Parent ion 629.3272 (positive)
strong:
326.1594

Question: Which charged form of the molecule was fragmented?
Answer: [2M+Na]+
Question: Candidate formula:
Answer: C15H21N5O2
Question: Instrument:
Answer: Bruker timsTOF Pro 2
Question: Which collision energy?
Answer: stepped 20/40/60 eV
Question: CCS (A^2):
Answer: 236.2
